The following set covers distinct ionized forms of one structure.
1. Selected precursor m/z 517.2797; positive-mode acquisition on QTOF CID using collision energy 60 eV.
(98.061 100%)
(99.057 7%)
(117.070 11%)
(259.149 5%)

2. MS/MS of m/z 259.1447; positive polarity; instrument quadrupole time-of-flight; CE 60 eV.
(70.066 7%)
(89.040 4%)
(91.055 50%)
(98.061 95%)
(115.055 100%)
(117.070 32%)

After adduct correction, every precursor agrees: 258.1362 from 517.2797 as [2M+H]+; 258.1374 from 259.1447 as [M+H]+.
FORMULA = C15H18N2O2
FRAGMENTS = from the [2M+H]+ precursor, 117.070 C9H9+; 98.061 C5H8NO+
SMILES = CN1C(=O)CCC1C(=O)NC1Cc2ccccc2C1
NAME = N-(2,3-dihydro-1H-inden-2-yl)-1-methyl-5-oxopyrrolidine-2-carboxamide
